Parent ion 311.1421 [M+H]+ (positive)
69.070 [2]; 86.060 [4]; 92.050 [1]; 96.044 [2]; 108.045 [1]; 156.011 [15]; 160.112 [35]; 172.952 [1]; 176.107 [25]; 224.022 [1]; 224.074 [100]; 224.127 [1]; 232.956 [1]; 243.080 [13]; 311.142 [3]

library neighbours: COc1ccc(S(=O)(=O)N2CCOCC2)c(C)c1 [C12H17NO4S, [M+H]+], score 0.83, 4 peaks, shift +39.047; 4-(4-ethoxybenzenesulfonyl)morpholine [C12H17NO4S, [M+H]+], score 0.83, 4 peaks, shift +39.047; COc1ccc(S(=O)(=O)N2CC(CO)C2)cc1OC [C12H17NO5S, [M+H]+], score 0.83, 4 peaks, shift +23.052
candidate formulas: C15H22N2O3S (-0.9 ppm), C10H23ClN6OS (+1.8 ppm), C23H18O (-3.0 ppm), C8H19FN8O2S (+4.0 ppm); 19 CHNOPSFCl formulas within 5 ppm
formula: C15H22N2O3S
rdbe: 6
smiles: O=S(=O)(c1ccc(NC2CCCC2)cc1)N1CCOCC1
instrument: Orbitrap ID-X
collision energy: NCE 20%
